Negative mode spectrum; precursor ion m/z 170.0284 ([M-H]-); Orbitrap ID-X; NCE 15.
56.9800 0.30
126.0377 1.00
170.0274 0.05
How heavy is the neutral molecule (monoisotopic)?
171.0354
Which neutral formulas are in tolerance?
C5H3F2N5 (+0.1 ppm), C7H9NO2S (+1.6 ppm)
Molecular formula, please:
C7H9NO2S
Which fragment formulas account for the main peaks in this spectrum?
126.0377 C6H8NS-
Which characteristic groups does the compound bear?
carboxylic acid; thiazole
Proposed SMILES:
CC(C)c1ncc(C(=O)O)s1
